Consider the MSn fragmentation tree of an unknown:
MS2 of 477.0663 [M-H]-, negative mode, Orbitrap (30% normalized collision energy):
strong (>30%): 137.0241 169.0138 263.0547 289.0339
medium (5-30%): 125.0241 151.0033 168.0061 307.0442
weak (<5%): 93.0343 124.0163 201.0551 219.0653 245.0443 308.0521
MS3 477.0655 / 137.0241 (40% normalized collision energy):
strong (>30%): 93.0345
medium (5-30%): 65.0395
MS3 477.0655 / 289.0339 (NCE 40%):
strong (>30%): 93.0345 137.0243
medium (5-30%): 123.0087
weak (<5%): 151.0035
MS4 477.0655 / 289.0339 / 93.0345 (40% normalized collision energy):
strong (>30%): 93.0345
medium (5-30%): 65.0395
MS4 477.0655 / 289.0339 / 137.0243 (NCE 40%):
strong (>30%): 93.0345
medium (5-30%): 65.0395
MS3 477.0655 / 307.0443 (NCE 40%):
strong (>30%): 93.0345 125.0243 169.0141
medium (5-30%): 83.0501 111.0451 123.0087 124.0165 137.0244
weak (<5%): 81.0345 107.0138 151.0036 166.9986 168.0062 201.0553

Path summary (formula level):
C21H17O13-, minus C14H12O10 gives C7H5O3-
C21H17O13-, minus C7H8O6 gives C14H9O7-, minus C8H4O6 gives C6H5O-
C21H17O13-, minus C7H8O6 gives C14H9O7-, minus C7H4O4 gives C7H5O3-
C21H17O13-, minus C7H6O5 gives C14H11O8-
Formula	C21H18O13
Smiles	O=C(O)C1=CC(OC(=O)c2cc(O)c(O)c(O)c2)C(O)C(OC(=O)c2cc(O)c(O)c(O)c2)C1
Name	3,5-Di-O-galloylshikimic acid
Reported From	Castanopsis sieboldii, Castanopsis cuspidata
